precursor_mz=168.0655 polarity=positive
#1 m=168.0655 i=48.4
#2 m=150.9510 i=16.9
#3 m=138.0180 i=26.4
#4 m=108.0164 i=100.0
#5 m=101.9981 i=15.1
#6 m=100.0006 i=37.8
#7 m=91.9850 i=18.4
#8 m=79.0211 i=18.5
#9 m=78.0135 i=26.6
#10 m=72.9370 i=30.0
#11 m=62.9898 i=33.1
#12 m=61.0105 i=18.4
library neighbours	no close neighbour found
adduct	[M+H]+
neutral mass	167.0582
candidate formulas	C8H9NO3 (-0.1 ppm), C6H11F2NS (+1.2 ppm)
formula	C8H9NO3
fragments	138.0180 C6H4NO3+
rdbe	5
smiles	O=C(O)Cc1cc(C2CC2)no1
instrument	Orbitrap ID-X, MSn scans merged into one pseudo-MS2
collision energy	merged NCE 20/30/40/60
